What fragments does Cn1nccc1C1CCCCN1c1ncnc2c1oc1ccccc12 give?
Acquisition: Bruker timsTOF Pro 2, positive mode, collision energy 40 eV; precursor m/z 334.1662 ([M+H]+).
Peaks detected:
large (above 30% of base peak): 149.1081 [C9H13N2+]	238.0983 [C14H12N3O+]
medium (5-30%): 95.0606 [C5H7N2+]	108.0811 [C7H10N+]	121.0763 [C7H9N2+]	185.0593 [C10H7N3O+]	186.0667 [C10H8N3O+]	198.0670 [C11H8N3O+]	212.0831 [C12H10N3O+]	334.1667 [C19H20N5O+]
small (below 5%): 93.0572 [C6H7N+]	94.0651 [C6H8N+]	133.0765 [C8H9N2+]	134.0840 [C8H10N2+]	135.0918 [C8H11N2+]	158.0485	169.0400 [C10H5N2O+]	170.0478	200.0812 [C11H10N3O+]	252.1140 [C15H14N3O+]
